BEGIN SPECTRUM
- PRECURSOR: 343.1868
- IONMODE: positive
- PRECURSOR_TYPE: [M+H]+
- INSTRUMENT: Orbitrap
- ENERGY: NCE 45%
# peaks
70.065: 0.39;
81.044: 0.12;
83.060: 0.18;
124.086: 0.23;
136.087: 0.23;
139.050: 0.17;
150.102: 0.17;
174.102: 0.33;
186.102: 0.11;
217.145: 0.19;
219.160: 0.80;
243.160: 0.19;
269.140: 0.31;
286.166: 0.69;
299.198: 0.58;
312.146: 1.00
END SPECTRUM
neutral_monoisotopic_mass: 342.1804
Major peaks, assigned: 312.146 C16H18N5O2+; 299.198 C16H23N6+; 219.160 C12H19N4+
Best-fit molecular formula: C17H22N6O2
How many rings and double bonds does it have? 10
Q: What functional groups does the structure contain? aniline nitrogen; pyrrolidine; pyrimidine
Inferred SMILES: Cc1ncnc(N2CC3CN(c4cc(=O)n(C)c(=O)[nH]4)CC3C2)c1C
